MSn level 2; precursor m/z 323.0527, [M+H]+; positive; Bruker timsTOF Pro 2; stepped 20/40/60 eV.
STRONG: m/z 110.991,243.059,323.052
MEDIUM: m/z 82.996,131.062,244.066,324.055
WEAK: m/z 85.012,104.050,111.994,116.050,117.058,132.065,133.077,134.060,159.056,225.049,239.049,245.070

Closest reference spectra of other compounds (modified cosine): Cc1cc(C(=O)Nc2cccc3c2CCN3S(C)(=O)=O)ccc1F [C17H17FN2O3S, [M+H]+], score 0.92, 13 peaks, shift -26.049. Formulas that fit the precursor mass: C7H20ClN4O2PS2 (+0.1 ppm), C8H12Cl2N8O2 (-1.9 ppm), C14H14N2O3S2 (+2.6 ppm), C9H15ClN6OS2 (+5.3 ppm), C8H19ClN2O5S2 (+9.4 ppm); 98 CHNOPSFCl formulas within 10 ppm. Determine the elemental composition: C14H14N2O3S2. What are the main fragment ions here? 244.066 C13H12N2OS+, 243.059 C13H11N2OS+, 131.062 C8H7N2+, 110.991 C5H3OS+, 82.996 C4H3S+. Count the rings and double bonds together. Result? 9. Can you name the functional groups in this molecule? amide, aniline nitrogen, sulfonamide, benzene ring, thiophene. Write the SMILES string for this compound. CS(=O)(=O)N1CCc2c(NC(=O)c3ccsc3)cccc21.
